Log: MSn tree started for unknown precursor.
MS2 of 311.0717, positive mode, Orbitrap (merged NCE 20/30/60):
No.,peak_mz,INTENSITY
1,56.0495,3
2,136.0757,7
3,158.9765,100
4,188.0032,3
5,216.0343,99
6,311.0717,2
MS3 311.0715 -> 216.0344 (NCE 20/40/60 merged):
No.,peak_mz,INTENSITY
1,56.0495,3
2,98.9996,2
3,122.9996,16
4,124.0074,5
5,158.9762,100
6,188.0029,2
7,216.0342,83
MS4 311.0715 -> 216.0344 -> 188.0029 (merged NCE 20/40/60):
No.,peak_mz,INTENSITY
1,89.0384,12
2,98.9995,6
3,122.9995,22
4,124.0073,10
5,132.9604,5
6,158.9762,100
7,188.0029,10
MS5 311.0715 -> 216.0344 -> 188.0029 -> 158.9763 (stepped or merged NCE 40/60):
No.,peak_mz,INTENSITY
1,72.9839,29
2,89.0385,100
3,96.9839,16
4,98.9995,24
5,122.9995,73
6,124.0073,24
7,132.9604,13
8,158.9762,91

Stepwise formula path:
C15H17Cl2N2O+ -(C5H5NO)-> C10H12Cl2N+ -(C2H4)-> C8H8Cl2N+ -(CH3N)-> C7H5Cl2+
adduct: [M+H]+
formula: C15H16Cl2N2O
smiles: Clc1cccc(CNCCCOc2ccccn2)c1Cl
